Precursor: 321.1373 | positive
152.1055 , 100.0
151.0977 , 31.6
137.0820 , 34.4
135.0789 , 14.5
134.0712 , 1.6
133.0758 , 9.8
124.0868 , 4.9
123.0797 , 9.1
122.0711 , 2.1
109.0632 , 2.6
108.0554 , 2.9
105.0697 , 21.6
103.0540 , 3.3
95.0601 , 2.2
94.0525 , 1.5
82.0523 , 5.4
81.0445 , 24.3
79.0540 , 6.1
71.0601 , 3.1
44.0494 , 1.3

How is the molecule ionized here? [M+H]+
Anyone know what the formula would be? C15H20N4O2S
What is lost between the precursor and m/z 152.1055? C8H9O2S
Hydrogen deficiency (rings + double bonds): 8
What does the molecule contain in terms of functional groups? sulfonamide; benzene ring; pyrimidine
Putative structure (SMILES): Cc1ccc(S(=O)(=O)NCc2ccnc(N(C)C)n2)cc1C
MS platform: Orbitrap ID-X
Energy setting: NCE 60
